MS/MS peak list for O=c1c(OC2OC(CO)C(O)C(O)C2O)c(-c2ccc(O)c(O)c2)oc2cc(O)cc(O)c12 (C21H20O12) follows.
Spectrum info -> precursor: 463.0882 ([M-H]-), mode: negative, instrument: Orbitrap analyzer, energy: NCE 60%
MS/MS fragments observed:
over 30% at m/z 255.029 [C14H7O5-] / 271.024 [C14H7O6-] / 300.026 [C15H8O7-].
5 to 30% at m/z 151.003 [C7H3O4-] / 243.029.
up to 5% at m/z 107.014 [C6H3O2-] / 121.029 / 148.016 [C8H4O3-] / 163.004 [C8H3O4-] / 178.999 / 227.034 / 245.044 / 254.021 [C14H6O5-] / 299.017 [C15H7O7-] / 301.033 [C15H9O7-].
